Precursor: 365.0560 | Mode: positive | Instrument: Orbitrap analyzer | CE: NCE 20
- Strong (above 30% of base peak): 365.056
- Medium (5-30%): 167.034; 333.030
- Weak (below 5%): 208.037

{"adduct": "[M+Na]+", "candidate_formulas": "C11H17Cl2FN4O3 (+1.8 ppm), C17H14N2O4S (-1.9 ppm), C11H19ClF4O3S (-3.4 ppm); 57 CHNOPSFCl formulas within 5 ppm", "formula": "C17H14N2O4S", "groups": "ester; amide; methoxy; benzene ring; pyridine; thiophene", "smiles": "O(C)C(=O)c1sccc1NC(=O)COc1cccc2cccnc12", "name": "methyl 3-{[(8-quinolinyloxy)acetyl]amino}-2-thiophenecarboxylate"}
